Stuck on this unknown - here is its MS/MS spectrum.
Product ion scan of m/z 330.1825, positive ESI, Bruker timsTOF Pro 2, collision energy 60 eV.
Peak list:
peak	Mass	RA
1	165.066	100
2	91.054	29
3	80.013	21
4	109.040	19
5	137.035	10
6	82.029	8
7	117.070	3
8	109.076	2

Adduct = [M+H]+
Neutral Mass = 329.1739
Precursor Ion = C18H24N3O3+
Fragments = 165.066 C8H9N2O2+; 137.035 C6H5N2O2+; 109.040 C5H5N2O+; 91.054 C7H7+; 80.013 C4H2NO+
Diagnostic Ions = 91.054 = benzyl/tropylium
Formula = C18H23N3O3
Rdbe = 9
Groups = amide; alcohol; benzene ring; pyrazole
Smiles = C1CCOc2c(C)c(C(=O)N(C)C(CO)Cc3ccccc3)nn21
